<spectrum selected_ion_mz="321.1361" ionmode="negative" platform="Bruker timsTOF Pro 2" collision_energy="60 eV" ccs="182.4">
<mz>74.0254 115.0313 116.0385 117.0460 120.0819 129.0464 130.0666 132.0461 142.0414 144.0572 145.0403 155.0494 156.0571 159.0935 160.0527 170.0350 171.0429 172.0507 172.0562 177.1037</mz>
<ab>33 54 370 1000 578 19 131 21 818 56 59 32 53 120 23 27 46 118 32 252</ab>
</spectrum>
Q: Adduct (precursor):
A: [M-H]-
Q: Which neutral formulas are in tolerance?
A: C11H23F4N2O2P (+0.2 ppm), C18H18N4O2 (+1.2 ppm), C15H22N4O2S (-9.2 ppm); 39 CHNOPSFCl formulas within 10 ppm
Q: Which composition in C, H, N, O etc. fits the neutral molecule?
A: C18H18N4O2
Q: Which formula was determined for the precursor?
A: C18H17N4O2-
Q: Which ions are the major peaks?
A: 177.1037 C10H13N2O-, 172.0507 C9H6N3O-, 159.0935 C10H11N2-, 142.0414 C8H4N3-, 130.0666 C9H8N-, 120.0819 C8H10N-, 117.0460 C7H5N2-, 116.0385 C7H4N2-
Q: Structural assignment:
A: CCc1ccccc1NC(=O)CNC(=O)c1ccc2[nH]ncc2c1
